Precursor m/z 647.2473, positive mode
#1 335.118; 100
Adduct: [2M+Na]+
What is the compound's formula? C15H18F2N2O3
Which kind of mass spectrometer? Bruker timsTOF Pro 2
Collision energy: 40 eV
CCS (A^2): 227.4
